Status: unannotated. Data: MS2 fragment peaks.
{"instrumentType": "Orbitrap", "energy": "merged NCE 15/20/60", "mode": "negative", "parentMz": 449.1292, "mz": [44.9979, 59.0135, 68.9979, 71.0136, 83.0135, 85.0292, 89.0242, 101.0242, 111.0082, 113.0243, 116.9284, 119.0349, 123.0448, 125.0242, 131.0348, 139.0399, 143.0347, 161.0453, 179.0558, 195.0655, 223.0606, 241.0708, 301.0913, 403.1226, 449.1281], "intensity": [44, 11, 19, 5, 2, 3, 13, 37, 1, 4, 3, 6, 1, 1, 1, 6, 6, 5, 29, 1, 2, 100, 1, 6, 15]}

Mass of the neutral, [M+HCOO]- basis: 449.1292 - 44.9982 = 404.1310 Da
5 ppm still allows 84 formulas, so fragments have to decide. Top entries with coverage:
C16H19F3N4O5 +0.6 ppm, 99%
C14H16N10O5 +1.2 ppm, 99%
C18H25FO7S +1.2 ppm, 99%
C17H24O11 -2.1 ppm, 97%
Fragment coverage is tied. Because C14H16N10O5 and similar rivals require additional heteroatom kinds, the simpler C17H24O11 is chosen (-2.1 ppm; RDBE 6).
Fragment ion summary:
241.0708 C11H13O6-, loss of C7H12O7
179.0558 C6H11O6-, loss of C12H14O7
101.0242 C4H5O3-, loss of C14H20O10
68.9979 C3HO2-, loss of C15H24O11
44.9979 CHO2-, loss of C17H24O11
Fragments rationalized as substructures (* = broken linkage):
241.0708 *OC1OC=C(C(=O)OC)C2(O)CC=C(CO)C12
179.0558 *OC1OC(CO)C(O)C(O)C1O
101.0242 *OC=C(*)C(=O)OC
Biosynthetic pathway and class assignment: Terpenoids / Monoterpenoids
The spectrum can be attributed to Theviridoside, C17H24O11, COC(=O)C1=COC(OC2OC(CO)C(O)C(O)C2O)C2C(CO)=CCC12O.
Stereochemistry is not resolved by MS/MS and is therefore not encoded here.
